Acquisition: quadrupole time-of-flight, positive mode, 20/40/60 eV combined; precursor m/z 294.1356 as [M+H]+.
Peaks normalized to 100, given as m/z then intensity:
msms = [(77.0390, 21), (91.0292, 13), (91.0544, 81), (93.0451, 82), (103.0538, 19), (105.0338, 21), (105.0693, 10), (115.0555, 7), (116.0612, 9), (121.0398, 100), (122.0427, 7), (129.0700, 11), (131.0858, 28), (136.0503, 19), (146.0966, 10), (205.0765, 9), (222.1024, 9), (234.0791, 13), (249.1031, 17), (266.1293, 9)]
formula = C16H15N5O
smiles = O=C(NCC1(c2ccccc2)CC1)c1cccn2nnnc12
